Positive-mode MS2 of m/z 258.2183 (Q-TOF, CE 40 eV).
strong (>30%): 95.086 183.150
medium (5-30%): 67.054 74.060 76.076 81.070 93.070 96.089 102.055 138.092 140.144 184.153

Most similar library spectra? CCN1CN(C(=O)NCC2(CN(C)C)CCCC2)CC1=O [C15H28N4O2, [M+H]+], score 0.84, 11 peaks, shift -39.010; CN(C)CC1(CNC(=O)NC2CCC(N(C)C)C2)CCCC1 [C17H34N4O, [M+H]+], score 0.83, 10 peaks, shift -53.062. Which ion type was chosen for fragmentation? [M+H]+. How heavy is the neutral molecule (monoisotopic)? 257.2103. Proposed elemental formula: C13H27N3O2. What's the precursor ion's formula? C13H28N3O2+. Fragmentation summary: 183.150 C10H19N2O+, 140.144 C9H18N+, 102.055 C4H8NO2+, 95.086 C7H11+, 93.070 C7H9+, 76.076 C3H10NO+, 74.060 C3H8NO+, 67.054 C5H7+. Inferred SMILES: CN(C)CC1(CNC(=O)N(C)CCO)CCCC1.
